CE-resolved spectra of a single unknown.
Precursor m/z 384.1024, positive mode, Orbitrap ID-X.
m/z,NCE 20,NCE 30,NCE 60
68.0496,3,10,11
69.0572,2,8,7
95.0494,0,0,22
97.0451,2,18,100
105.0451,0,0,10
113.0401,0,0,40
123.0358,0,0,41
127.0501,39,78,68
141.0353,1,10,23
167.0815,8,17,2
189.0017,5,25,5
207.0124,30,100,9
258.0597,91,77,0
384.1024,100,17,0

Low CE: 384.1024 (C16H19FN3O5S+) most intense. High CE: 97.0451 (C6H6F+) most intense.
Adduct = [M+H]+
Fragments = 258.0597 C11H13FNO3S+, 189.0017 C7H6FO3S+, 167.0815 C8H11N2O2+, 127.0501 C5H7N2O2+, 113.0401 C6H6FO+, 97.0451 C6H6F+, 68.0496 C4H6N+
Formula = C16H18FN3O5S
Smiles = COc1cncc(OC2CCN(S(=O)(=O)c3cc(F)ccc3OC)C2)n1
